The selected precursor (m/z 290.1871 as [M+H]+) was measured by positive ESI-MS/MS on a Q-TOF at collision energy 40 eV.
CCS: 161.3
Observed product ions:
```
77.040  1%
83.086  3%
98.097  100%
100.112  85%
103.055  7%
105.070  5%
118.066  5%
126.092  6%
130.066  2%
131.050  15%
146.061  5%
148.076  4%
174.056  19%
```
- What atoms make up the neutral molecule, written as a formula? C16H23N3O2
- Predicted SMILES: CC1CCN(C(=O)NCCc2cccc(C(N)=O)c2)CC1
